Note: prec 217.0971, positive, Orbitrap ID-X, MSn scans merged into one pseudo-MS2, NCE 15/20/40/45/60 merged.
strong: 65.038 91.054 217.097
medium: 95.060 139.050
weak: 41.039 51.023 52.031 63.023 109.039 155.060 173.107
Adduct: [M+H]+
Neutral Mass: 216.0899
Formula: C12H12N2O2
Groups: carboxylic acid, benzene ring, pyrazole
Smiles: c1cccc(Cc2c(C(=O)O)cnn2C)c1
